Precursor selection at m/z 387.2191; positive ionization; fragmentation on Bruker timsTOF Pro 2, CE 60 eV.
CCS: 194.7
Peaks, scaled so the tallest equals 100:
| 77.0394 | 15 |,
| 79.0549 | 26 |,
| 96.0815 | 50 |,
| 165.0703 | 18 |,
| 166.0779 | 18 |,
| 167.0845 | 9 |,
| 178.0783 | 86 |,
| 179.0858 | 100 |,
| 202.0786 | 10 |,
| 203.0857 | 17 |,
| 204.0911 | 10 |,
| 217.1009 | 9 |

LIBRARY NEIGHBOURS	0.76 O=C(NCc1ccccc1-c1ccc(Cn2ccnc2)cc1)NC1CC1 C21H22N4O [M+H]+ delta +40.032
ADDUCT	[M+H]+
FORMULA	C24H26N4O
NAME	3-{bicyclo[3.1.0]hexan-1-yl}-1-({4'-[(1H-imidazol-1-yl)methyl]-[1,1'-biphenyl]-2-yl}methyl)urea
SMILES	O=C(NCc1ccccc1-c1ccc(Cn2ccnc2)cc1)NC12CCCC1C2
